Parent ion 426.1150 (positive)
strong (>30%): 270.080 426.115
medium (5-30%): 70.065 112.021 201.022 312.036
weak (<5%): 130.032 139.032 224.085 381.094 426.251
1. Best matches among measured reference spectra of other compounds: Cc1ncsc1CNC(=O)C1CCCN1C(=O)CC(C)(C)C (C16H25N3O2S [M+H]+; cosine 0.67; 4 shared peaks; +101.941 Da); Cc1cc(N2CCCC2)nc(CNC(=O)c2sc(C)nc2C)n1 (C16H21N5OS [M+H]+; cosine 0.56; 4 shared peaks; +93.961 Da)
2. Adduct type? [M+H]+
3. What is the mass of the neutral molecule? 425.1079
4. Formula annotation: C18H23N3O5S2
5. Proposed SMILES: COc1ccc(S(=O)(=O)N2CCCC2C(=O)NCc2csc(C)n2)cc1OC
6. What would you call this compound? 1-[(3,4-DIMETHOXYPHENYL)SULFONYL]-N-[(2-METHYL-1,3-THIAZOL-4-YL)METHYL]PROLINAMIDE
7. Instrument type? Orbitrap ID-X
8. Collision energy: NCE 20%
